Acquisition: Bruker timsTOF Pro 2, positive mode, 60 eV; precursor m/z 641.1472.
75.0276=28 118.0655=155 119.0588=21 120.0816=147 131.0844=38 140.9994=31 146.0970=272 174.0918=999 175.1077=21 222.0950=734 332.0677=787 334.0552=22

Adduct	[2M+Na]+
Formula	C13H15N3O4S
Fragments	332.0677 C13H15N3NaO4S+; 140.9994 C6H5O2S+
Name	4-(4-methoxythiophene-2-carbonyl)-3-(5-methyl-1,3,4-oxadiazol-2-yl)morpholine
Smiles	COc1csc(C(=O)N2CCOCC2c2nnc(C)o2)c1
